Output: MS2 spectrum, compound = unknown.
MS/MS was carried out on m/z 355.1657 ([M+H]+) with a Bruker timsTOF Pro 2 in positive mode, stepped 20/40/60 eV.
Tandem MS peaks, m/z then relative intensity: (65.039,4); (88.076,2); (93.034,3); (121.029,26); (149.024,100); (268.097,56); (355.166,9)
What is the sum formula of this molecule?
C20H22N2O4
Translate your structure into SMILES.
N1(C(CNC(=O)c2cccc(C(=O)O)c2)c2ccccc2)CCOCC1
